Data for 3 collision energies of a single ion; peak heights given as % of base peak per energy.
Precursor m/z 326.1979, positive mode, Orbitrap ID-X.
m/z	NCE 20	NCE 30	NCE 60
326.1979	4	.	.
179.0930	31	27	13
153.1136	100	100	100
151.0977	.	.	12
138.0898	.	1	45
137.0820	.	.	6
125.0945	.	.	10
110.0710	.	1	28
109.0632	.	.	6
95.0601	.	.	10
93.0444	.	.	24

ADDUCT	[M+H]+
FRAGMENTS	179.0930 C8H11N4O+, 153.1136 C7H13N4+, 151.0977 C7H11N4+, 138.0898 C6H10N4+, 110.0710 C5H8N3+, 95.0601 C5H7N2+, 93.0444 C5H5N2+
FORMULA	C18H23N5O
SMILES	Cc1cc(NC(=O)NC2Cc3ccccc3C2C)c(N(C)C)nn1
